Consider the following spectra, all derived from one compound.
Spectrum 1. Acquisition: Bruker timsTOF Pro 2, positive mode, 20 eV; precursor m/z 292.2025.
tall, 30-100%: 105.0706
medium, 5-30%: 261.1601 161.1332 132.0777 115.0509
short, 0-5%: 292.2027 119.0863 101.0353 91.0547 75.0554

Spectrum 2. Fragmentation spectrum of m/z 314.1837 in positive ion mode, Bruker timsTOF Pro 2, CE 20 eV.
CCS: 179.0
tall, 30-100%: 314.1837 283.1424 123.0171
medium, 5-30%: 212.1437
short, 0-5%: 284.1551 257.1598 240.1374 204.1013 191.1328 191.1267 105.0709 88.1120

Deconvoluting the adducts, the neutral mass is 291.1952 from 292.2025 as [M+H]+; 291.1945 from 314.1837 as [M+Na]+.
Formula: C16H25N3O2
Fragments: from the [M+Na]+ precursor, 283.1424 C15H20N2NaO2+; 191.1328 C12H17NO+; 123.0171 C3H4N2NaO2+
Smiles: CCC(NCC(=O)NC(=O)NC)C(C)(C)c1ccccc1
Name: 3-methyl-1-{2-[(2-methyl-2-phenylpentan-3-yl)amino]acetyl}urea
